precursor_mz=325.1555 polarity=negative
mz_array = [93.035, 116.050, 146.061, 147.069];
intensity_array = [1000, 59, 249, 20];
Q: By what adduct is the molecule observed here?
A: [M-H]-
Q: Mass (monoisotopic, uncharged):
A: 326.1630
Q: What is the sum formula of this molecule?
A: C19H22N2O3
Q: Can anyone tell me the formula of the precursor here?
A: C19H21N2O3-
Q: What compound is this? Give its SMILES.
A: CC(C)(CNC(=O)c1ccc(COc2ccccc2)cc1)C(N)=O
Q: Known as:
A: 2,2-dimethyl-3-{[4-(phenoxymethyl)phenyl]formamido}propanamide
Q: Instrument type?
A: Bruker timsTOF Pro 2
Q: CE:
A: 60 eV
Q: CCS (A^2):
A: 191.2
